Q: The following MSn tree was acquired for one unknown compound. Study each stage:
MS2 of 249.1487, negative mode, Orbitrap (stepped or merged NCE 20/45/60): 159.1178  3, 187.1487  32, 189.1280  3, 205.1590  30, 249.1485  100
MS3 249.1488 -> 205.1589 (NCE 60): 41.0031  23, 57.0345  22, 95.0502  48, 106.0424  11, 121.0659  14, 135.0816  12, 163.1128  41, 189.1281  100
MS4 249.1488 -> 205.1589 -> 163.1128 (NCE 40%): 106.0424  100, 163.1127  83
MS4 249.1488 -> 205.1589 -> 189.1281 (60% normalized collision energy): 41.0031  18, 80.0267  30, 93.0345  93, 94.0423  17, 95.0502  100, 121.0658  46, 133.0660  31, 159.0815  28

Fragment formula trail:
C15H21O3- -(CO2)-> C14H21O- -(C3H6)-> C11H15O-
C15H21O3- -(CO2)-> C14H21O- -(CH4)-> C13H17O-
PRECURSOR_TYPE: [M-H]-. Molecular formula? C15H22O3. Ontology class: Sesquiterpenoids. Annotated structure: CC1CCC2C(C(=O)O)=CC3(O)CC(C)(C)CC123.
